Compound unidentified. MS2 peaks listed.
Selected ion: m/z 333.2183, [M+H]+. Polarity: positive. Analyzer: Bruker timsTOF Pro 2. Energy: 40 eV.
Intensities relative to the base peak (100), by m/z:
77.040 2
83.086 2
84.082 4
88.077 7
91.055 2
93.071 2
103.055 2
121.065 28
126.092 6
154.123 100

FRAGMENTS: 154.123 C9H16NO+; 126.092 C7H12NO+; 121.065 C8H9O+; 88.077 C4H10NO+; 84.082 C5H10N+
FORMULA: C19H28N2O3
SMILES: N1(C2(CC(=O)NC(C)c3cccc(O)c3)CCCC2)CCOCC1
